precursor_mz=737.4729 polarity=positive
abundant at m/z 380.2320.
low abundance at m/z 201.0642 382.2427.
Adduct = [2M+Na]+
Neutral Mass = 357.2416
Formula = C21H31N3O2
Fragments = 380.2320 C21H31N3NaO2+
Rdbe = 8
Smiles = CCN(C(=O)CCc1c(C)nc(C)[nH]c1=O)C1C2CC3CC(C2)CC1C3
Instrument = Bruker timsTOF Pro 2
Collision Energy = 60 eV
Ccs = 278.6
